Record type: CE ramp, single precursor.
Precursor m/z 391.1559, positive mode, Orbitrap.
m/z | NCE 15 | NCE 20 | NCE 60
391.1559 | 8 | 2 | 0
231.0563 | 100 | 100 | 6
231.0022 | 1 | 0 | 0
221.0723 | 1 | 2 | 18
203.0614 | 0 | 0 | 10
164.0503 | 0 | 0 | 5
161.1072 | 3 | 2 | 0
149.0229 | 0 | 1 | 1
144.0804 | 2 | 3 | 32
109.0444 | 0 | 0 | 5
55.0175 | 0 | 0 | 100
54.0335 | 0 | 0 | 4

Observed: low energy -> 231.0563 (C12H8FN2O2+) base peak; high energy -> 55.0175 (C3H3O+) base peak.
Identify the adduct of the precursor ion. [M+H]+. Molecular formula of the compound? C22H19FN4O2. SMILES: C(C(=O)NCCc1c[nH]c2ccccc12)n1cnc(-c2ccc(F)cc2)cc1=O.
